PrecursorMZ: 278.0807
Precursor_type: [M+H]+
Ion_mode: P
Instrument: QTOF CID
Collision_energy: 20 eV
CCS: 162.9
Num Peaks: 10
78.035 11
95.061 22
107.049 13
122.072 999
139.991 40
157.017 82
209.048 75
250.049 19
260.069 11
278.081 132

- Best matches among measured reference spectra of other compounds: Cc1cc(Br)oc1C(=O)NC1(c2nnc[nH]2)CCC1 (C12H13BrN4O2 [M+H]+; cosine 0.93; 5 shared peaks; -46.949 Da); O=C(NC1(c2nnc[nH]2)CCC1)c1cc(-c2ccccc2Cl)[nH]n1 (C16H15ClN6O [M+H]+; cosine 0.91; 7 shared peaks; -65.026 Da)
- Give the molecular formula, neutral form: C12H12ClN5O
- What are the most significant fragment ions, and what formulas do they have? 209.048 C10H10ClN2O+, 157.017 C6H6ClN2O+, 139.991 C6H3ClNO+, 122.072 C6H8N3+
- In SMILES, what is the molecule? O=C(NC1(c2nnc[nH]2)CCC1)c1ccc(Cl)cn1
